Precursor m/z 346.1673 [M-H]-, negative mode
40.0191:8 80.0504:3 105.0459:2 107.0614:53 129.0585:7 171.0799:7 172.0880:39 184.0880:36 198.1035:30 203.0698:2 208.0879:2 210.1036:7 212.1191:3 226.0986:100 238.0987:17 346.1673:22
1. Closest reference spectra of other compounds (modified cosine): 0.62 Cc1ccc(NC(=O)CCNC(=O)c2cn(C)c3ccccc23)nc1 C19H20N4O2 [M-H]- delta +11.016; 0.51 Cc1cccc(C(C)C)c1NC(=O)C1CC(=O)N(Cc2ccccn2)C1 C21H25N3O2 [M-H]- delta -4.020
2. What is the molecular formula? C20H21N5O
3. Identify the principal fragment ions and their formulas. 226.0986 C13H12N3O-; 172.0880 C10H10N3-; 107.0614 C6H7N2-
4. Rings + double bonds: 13
5. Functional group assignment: amide, benzene ring, pyridine
6. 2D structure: Cc1cccc(-c2nnc3n2CC(C(=O)Nc2cc(C)ccn2)CC3)c1
7. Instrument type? Orbitrap ID-X, MSn scans merged into one pseudo-MS2
8. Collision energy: NCE 20/30/40/60 merged
